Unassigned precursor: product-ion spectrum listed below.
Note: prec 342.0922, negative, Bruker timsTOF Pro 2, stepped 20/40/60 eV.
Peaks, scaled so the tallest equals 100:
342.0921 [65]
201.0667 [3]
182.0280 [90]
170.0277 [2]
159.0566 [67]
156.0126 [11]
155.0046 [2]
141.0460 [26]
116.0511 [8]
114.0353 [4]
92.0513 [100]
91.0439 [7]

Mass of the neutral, [M-H]- basis: 342.0922 + 1.0073 = 343.0995 Da
Mass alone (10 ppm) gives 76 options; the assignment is C17H17N3O3S, error +1.2 ppm, RDBE 11.
MS2 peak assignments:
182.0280 C8H8NO2S-, loss of C9H8N2O
159.0566 C9H7N2O-, loss of C8H9NO2S
156.0126 C6H6NO2S-, loss of C11H10N2O
141.0460 C9H5N2-, loss of C8H11NO3S
116.0511 C8H6N-, loss of C9H10N2O3S
114.0353 C8H4N-, loss of C9H12N2O3S
92.0513 C6H6N-, loss of C11H10N2O3S
91.0439 C6H5N-, loss of C11H11N2O3S
Hence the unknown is O=C(NCCS(=O)(=O)Nc1ccccc1)c1cccc2cc[nH]c12, corresponding to C17H17N3O3S.
